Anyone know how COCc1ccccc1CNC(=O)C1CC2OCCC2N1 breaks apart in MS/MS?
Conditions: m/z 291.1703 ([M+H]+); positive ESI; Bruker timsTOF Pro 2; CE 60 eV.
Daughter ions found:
**dominant, 30-100%** 94.0659; 105.0707
**intermediate, 5-30%** 77.0389; 112.0766; 91.0549; 93.0707; 93.0579; 120.0815; 79.0547; 103.0551
**minor, 0-5%** 67.0544; 78.0344
